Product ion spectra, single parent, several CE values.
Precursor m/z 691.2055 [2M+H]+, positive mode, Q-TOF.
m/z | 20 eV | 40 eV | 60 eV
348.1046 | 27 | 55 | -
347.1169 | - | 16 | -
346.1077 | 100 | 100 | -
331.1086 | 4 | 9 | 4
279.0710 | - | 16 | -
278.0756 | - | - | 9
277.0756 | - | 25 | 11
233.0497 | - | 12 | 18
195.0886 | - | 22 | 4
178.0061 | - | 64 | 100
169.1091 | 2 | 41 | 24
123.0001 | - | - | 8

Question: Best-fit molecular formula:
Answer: C16H16ClN5O2
Question: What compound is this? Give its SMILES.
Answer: O=C(c1cc2cc(Cl)ccc2[nH]1)N1CCOC(Cn2ccnn2)C1
